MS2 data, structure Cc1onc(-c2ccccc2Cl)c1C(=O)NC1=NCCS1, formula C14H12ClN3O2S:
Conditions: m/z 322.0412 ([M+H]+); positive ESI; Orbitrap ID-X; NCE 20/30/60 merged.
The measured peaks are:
**s (> 30 %)** 178.0055 [C9H5ClNO+],322.0412 [C14H13ClN3O2S+]
**m (5–30 %)** 43.0179,103.0324 [C3H7N2S+],150.0105 [C8H5ClN+],220.0162 [C11H7ClNO2+],304.0310 [C14H11ClN3OS+]
**w (≤ 5 %)** 127.0324,139.0058,245.0479
